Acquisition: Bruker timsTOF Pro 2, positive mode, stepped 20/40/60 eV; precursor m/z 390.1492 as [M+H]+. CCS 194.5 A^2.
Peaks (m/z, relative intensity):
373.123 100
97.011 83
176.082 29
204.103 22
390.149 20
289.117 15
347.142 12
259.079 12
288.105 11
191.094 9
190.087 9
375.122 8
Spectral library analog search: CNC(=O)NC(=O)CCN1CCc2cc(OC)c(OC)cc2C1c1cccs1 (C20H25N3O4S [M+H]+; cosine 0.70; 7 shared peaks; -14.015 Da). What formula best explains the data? C19H23N3O4S. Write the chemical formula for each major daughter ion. 373.123 C19H21N2O4S+; 347.142 C18H23N2O3S+; 289.117 C15H17N2O4+; 204.103 C12H14NO2+; 97.011 C5H5S+. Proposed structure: COc1cc2c(cc1OC)C(c1cccs1)N(CCC(=O)NC(N)=O)CC2.
